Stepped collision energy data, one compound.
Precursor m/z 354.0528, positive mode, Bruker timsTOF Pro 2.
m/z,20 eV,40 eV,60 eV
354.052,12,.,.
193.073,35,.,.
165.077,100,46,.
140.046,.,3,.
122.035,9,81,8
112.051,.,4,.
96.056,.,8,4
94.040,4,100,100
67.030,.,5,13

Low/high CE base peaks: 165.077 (C7H9N4O+) / 94.040 (C4H4N3+).
By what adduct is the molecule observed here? [M+H]+
Which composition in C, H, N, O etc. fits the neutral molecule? C14H13Cl2N5O2
Any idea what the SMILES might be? CN(CC(=O)Nc1ccc(Cl)c(Cl)c1)C(=O)c1nccnc1N
